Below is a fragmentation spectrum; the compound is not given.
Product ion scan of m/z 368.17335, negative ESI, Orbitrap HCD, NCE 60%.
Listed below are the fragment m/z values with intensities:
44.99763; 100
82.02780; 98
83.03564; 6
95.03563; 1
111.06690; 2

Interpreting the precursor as [M+HCOO]- gives M = 368.17335 - 44.9982, i.e. 323.1751 Da.
Q: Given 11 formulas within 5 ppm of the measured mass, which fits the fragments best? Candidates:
C10H23ClFN9 +0.8 ppm, 99%
C18H21N5O +1.7 ppm, 99%
C15H22FN5O2 -1.9 ppm, 99%
C14H26FNO6 +2.3 ppm, 49%
C10H25N7O3S +3.7 ppm, 99%
Result: C18H21N5O (+1.7 ppm, RDBE 11). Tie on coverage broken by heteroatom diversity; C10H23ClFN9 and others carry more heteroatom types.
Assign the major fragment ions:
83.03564 C2H3N4-, loss of C17H19NO3
82.02780 C2H2N4-, loss of C17H20NO3
Cleaved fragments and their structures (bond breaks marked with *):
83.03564 *Nc1ncn[nH]1
82.02780 *Nc1ncn[nH]1
So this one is N-{4-[(4-ethoxybenzyl)amino]benzyl}-1H-1,2,4-triazol-5-amine, C18H21N5O, with SMILES CCOc1ccc(CNc2ccc(CNc3ncn[nH]3)cc2)cc1.
